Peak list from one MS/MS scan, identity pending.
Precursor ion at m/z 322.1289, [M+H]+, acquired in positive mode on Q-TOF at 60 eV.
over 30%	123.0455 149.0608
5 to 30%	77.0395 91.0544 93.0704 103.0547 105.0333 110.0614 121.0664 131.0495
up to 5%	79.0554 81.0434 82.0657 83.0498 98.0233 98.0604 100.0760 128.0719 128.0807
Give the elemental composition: C16H19NO6
Canonical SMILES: O=C(Cc1ccc2c(c1)OCCO2)N1CCC(O)(C(=O)O)CC1
